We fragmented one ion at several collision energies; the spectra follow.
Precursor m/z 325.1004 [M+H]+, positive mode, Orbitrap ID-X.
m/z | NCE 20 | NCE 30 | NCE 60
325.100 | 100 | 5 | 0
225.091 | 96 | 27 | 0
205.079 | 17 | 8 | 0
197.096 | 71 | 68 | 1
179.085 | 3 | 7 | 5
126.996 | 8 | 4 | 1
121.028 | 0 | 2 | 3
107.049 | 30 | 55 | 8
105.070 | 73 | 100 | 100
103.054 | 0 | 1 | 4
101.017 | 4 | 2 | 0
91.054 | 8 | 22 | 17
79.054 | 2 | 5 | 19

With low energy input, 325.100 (C18H17N2O2S+) is the prominent product ion; with high energy input, 105.070 (C8H9+) is.
formula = C18H16N2O2S
smiles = O=C(Nc1nccs1)c1ccccc1OCCc1ccccc1
